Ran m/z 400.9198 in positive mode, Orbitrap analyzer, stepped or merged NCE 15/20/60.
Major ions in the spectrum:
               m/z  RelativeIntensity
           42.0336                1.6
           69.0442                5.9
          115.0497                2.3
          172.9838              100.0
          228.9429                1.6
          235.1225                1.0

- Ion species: [M+H]+
- Identify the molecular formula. C12H9BrN4OS3
- Structural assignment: s1c(NC(=O)CSc2nnc(C)s2)nc2ccc(Br)cc12
